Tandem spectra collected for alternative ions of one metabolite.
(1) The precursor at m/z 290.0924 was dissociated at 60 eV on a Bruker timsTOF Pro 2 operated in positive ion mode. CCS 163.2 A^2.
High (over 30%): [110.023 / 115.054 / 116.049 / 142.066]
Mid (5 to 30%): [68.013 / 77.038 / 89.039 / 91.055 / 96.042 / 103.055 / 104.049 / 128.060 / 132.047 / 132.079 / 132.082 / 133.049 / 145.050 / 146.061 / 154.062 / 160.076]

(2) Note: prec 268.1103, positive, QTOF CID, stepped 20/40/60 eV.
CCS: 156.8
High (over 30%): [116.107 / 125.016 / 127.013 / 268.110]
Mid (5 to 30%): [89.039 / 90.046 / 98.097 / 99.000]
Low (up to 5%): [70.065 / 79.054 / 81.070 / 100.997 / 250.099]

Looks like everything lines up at 267.1032 from 290.0924 as [M+Na]+; 267.1030 from 268.1103 as [M+H]+ neutral.
FORMULA: C14H18ClNO2
FRAGMENTS: from the [M+H]+ precursor, 125.016 C7H6Cl+, 116.107 C6H14NO+, 98.097 C6H12N+, 90.046 C7H6+, 89.039 C7H5+
SMILES: Clc1ccccc1CC(=O)N1CCCC(CO)C1
NAME: 2-(2-chlorophenyl)-1-[3-(hydroxymethyl)piperidin-1-yl]ethan-1-one
